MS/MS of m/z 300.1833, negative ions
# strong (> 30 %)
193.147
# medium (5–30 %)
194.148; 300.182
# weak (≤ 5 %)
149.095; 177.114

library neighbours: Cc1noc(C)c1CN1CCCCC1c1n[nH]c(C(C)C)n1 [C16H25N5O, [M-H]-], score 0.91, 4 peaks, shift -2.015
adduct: [M-H]-
formula: C16H23N5O
smiles: Cc1[nH]ccc1C(=O)N1CCCCC1c1n[nH]c(C(C)C)n1
name: 1-(2-methyl-1H-pyrrole-3-carbonyl)-2-[5-(propan-2-yl)-1H-1,2,4-triazol-3-yl]piperidine
instrument: Bruker timsTOF Pro 2
collision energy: stepped 20/40/60 eV
ccs: 177.2
